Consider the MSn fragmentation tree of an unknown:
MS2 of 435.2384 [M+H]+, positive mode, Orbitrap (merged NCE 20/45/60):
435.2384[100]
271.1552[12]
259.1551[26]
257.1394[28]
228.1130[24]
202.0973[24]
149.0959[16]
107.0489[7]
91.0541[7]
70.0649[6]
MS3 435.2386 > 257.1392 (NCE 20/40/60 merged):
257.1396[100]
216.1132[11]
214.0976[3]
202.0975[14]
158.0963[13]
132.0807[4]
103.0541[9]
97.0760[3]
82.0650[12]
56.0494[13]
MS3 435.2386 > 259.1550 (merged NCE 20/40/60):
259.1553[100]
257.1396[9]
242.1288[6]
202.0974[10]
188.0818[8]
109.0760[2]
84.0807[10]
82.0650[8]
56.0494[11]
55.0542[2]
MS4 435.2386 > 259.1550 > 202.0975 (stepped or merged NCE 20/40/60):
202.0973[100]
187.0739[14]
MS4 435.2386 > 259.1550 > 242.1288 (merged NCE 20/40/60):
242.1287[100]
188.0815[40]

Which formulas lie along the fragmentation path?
C25H31N4O3+ -(C11H14O2)-> C14H17N4O+
C25H31N4O3+ -(C11H12O2)-> C14H19N4O+ -(C3H7N)-> C11H12N3O+
C25H31N4O3+ -(C11H12O2)-> C14H19N4O+ -(H3N)-> C14H16N3O+
Question: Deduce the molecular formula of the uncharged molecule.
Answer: C25H30N4O3
Question: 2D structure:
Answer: CC(C)c1ccc(OCC(=O)N2CCC(c3nn(C)c(=O)n3-c3ccccc3)CC2)cc1
